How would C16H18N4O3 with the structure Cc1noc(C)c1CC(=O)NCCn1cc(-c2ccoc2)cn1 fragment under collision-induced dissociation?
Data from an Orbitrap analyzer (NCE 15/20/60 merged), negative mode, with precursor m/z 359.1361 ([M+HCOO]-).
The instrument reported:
strong (>30%): 44.9977 133.0400 313.1306
weak (<5%): 69.0339
